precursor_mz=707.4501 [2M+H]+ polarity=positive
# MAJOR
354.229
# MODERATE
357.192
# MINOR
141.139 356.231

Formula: C20H27N5O
Fragments: 354.229 C20H28N5O+, 141.139 C8H17N2+
Rdbe: 10
Smiles: Cc1nn(-c2ccccc2)c(C)c1NC(=O)N1CC2CCCN2CC1C
Instrument: Bruker timsTOF Pro 2
Collision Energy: 20 eV
Ccs: 272.5
